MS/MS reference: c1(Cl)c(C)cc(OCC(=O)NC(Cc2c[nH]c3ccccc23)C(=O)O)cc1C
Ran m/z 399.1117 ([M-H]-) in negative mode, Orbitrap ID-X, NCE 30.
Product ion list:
strong (>30%): 155.0257 114.0187 [C4H4NO3-]
medium (5-30%): 212.0468 [C10H11ClNO2-] 243.0757 [C13H11N2O3-] 203.0811 [C11H11N2O2-] 270.0521 [C12H13ClNO4-] 116.0496 [C8H6N-] 41.9979 [CNO-]
weak (<5%): 168.0573 [C9H11ClN-] 157.0759 [C10H9N2-] 399.1096 [C21H20ClN2O4-] 72.0084 [C2H2NO2-]
